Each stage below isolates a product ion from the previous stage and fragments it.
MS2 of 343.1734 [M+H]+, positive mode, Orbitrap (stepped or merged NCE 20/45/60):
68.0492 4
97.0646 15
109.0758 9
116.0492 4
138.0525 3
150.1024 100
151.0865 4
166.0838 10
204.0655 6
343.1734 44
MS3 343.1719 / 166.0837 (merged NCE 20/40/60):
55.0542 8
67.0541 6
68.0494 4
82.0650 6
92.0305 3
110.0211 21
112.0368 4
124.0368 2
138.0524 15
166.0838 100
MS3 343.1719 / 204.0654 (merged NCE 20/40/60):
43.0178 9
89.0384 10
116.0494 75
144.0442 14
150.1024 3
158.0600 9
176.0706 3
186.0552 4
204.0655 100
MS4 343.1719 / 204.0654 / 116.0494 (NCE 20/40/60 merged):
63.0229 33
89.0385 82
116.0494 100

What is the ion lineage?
C16H22F3N4O+, minus C9H11N3O gives C7H11F3N+
Formula: C16H21F3N4O
Smiles: Cc1nc(NC(=O)C2CCCN(CC(F)(F)F)C2)cc(C2CC2)n1
